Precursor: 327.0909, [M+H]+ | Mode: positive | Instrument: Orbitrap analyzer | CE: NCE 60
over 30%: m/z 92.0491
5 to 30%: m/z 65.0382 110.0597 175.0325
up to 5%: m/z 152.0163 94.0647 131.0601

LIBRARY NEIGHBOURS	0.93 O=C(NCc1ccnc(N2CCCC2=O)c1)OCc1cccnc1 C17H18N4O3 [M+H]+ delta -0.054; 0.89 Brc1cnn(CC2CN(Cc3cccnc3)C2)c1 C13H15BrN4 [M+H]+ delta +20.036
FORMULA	C16H14N4O2S
RDBE	12
GROUPS	carbamate; pyridine; thiophene
SMILES	c1csc(-c2nccnc2CNC(=O)OCc2cccnc2)c1
